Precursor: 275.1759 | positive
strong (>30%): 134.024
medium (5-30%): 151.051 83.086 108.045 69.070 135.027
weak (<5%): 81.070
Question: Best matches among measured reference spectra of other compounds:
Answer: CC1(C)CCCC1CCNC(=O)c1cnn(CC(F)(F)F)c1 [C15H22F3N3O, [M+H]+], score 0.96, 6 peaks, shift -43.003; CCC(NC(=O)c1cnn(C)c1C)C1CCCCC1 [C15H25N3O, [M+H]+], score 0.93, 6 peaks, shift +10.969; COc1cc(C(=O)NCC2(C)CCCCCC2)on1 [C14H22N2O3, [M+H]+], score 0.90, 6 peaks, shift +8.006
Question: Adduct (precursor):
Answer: [M+H]+
Question: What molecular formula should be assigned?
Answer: C16H22N2O2
Question: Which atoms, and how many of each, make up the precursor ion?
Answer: C16H23N2O2+
Question: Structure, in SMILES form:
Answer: c1c(C#N)oc(C)c1C(=O)NCC1CCC(CC)CC1
Question: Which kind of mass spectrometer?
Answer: Bruker timsTOF Pro 2
Question: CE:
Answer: 40 eV
